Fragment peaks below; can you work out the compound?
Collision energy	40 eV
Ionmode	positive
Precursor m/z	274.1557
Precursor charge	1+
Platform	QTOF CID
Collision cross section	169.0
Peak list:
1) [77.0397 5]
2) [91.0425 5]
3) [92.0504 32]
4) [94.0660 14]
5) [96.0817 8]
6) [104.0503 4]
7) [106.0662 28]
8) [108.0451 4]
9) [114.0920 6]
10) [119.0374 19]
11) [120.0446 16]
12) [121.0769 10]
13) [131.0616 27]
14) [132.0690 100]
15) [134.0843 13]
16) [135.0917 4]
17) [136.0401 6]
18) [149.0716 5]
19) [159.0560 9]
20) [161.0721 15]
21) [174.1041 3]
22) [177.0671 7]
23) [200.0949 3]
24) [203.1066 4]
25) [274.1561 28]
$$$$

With [M+H]+ as the ion type, we get M = 274.1557 - 1.0073 = 273.1484.
Neutral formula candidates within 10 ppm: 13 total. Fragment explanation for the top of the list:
C8H19N9S 0.0 ppm, 74%
C15H19N3O2 +2.6 ppm, 100%
C10H20ClN7 +5.7 ppm, 54%
C8H16FN9O +8.2 ppm, 88%
Fragment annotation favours C15H19N3O2, with a +2.6 ppm error and RDBE of 8.
Interpretation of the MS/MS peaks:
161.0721 C9H9N2O+, loss of C6H11NO
159.0560 C9H7N2O+, loss of C6H13NO
132.0690 C8H8N2+, loss of C7H12NO2
131.0616 C8H7N2+, loss of C7H13NO2
114.0920 C6H12NO+, loss of C9H8N2O
106.0662 C7H8N+, loss of C8H12N2O2
96.0817 C6H10N+, loss of C9H10N2O2
94.0660 C6H8N+, loss of C9H12N2O2
92.0504 C6H6N+, loss of C9H14N2O2
Explained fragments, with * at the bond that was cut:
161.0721 *C(=O)c1ccc2cnc(C)n2c1
159.0560 *C(=O)c1ccc2cnc(C)n2c1
132.0690 *c1ccc2cnc(C)n2c1
131.0616 *c1ccc2cnc(C)n2c1
Assigned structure Cc1ncc2ccc(C(=O)N(C)CC(O)C3CC3)cn12; molecular formula C15H19N3O2.
